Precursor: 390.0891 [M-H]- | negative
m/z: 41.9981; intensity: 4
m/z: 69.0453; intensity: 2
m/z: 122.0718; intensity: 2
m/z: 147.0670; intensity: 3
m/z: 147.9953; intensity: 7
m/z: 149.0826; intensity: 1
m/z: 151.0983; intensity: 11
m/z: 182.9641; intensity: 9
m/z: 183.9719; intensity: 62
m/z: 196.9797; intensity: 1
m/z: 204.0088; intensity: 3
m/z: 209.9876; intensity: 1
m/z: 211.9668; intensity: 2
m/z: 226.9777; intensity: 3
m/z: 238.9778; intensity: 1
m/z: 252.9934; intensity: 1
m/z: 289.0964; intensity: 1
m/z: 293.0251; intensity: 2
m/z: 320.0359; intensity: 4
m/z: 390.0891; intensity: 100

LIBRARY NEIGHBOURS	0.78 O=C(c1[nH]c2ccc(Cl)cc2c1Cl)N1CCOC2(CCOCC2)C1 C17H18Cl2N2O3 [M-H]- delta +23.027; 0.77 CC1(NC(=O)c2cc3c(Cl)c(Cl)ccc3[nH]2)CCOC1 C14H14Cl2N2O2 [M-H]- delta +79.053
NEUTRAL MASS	391.0967
FORMULA	C18H19Cl2N5O
DIAGNOSTIC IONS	41.9981 = cyanate
NAME	4,5-dichloro-2-[4-(4-ethyl-4H-1,2,4-triazol-3-yl)piperidine-1-carbonyl]-1H-indole
SMILES	CCn1cnnc1C1CCN(C(=O)c2cc3c(Cl)c(Cl)ccc3[nH]2)CC1
INSTRUMENT	Orbitrap ID-X
COLLISION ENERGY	NCE 20/60 merged
